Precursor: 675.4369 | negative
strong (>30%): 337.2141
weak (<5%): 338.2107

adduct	[2M-H]-
formula	C19H26N6
precursor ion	C38H51N12-
instrument	Bruker timsTOF Pro 2
collision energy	20/40/60 eV combined
ccs	272.5
